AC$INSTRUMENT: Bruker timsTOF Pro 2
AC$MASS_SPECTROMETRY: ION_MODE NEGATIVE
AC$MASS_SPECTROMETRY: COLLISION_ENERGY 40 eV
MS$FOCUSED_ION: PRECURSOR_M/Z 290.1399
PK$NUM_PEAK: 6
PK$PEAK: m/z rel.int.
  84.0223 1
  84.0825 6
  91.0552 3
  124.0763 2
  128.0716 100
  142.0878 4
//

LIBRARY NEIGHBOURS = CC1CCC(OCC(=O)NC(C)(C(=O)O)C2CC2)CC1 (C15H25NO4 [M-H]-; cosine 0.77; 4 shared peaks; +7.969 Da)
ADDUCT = [M-H]-
FORMULA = C16H21NO4
FRAGMENTS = 142.0878 C7H12NO2-; 128.0716 C6H10NO2-; 84.0825 C5H10N-
GROUPS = carboxylic acid; amide; benzene ring; piperidine
SMILES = O=C(O)C1CCCCN1C(=O)COCCc1ccccc1
NAME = (2R)-1-[2-(2-phenylethoxy)acetyl]piperidine-2-carboxylic acid
